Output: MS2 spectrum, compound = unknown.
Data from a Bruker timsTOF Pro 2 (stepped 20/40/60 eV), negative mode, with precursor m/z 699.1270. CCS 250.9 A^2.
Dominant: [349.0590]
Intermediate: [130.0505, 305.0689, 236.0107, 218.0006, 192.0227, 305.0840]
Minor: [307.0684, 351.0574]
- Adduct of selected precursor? [2M-H]-
- How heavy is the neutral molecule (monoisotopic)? 350.0669
- State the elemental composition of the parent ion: C32H29Cl2N4O10-
- Can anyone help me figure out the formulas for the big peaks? 349.0590 C16H14ClN2O5-; 305.0689 C15H14ClN2O3-; 218.0006 C11H5ClNO2-; 192.0227 C10H7ClNO-; 130.0505 C5H8NO3-
- Which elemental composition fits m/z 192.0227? C10H7ClNO-
- Suggest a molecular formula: C16H15ClN2O5
- From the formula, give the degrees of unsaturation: 10
- functional_groups: carboxylic acid; amide; benzene ring; morpholine; aryl chloride
- Write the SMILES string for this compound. O=C(O)C1COCCN1C(=O)Cc1coc(-c2ccc(Cl)cc2)n1
